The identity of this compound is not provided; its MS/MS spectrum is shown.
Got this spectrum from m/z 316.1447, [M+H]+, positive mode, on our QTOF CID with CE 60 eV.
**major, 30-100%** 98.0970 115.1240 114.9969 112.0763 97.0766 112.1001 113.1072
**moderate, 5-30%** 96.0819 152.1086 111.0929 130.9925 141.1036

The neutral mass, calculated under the [M+H]+ assumption, is 316.1447 - 1.0073 = 315.1374 Da.
Formula: C12H21N5O3S, +2.9 ppm, RDBE 5 (one of 35 candidates at 10 ppm).
Given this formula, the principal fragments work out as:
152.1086 C9H14NO+, loss of C3H8N4O2S
115.1240 C6H15N2+, loss of C6H7N3O3S
114.9969 C3H3N2OS+, loss of C9H19N3O2
113.1072 C6H13N2+, loss of C6H9N3O3S
112.1001 C6H12N2+, loss of C6H10N3O3S
112.0763 C6H10NO+, loss of C6H12N4O2S
98.0970 C6H12N+, loss of C6H10N4O3S
97.0766 C5H9N2+, loss of C7H13N3O3S
96.0819 C6H10N+, loss of C6H12N4O3S
Final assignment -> 1-[3-(3,5-dimethylpiperazin-1-yl)-3-oxopropyl]-1H-pyrazole-4-sulfonamide, C12H21N5O3S, CC1CN(C(=O)CCn2cc(S(N)(=O)=O)cn2)CC(C)N1
